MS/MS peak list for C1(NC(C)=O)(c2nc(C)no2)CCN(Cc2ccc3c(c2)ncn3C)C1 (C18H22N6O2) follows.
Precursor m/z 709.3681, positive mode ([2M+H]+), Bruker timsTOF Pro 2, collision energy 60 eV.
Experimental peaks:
strong (>30%): 145.0760 [C9H9N2+]
medium (5-30%): 118.0657 146.0742
CCS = 253.1
